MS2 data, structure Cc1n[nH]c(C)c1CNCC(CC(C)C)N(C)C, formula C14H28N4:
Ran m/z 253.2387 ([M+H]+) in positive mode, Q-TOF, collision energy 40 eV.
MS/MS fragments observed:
68.0501=5 / 83.0862=4 / 109.0765=100 / 128.1438=18
